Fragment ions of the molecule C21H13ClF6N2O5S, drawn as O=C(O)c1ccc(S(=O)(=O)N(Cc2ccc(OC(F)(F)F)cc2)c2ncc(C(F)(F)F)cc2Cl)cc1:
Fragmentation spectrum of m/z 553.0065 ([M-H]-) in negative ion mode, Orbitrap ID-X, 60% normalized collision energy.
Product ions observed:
63.9620 142 O2S-
84.9903 999 CF3O-
159.0170 86
270.0170 149
369.0222 695
